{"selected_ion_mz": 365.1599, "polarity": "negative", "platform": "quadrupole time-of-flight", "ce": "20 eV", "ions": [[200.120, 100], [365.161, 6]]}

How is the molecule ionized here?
[M-H]-
Elemental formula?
C18H21F3N4O
Structure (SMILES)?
O=C(NC1CC(C(F)(F)F)C1)N1CCCCC1c1nc2ccccc2[nH]1
Any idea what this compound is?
2-(1H-1,3-benzodiazol-2-yl)-N-[3-(trifluoromethyl)cyclobutyl]piperidine-1-carboxamide
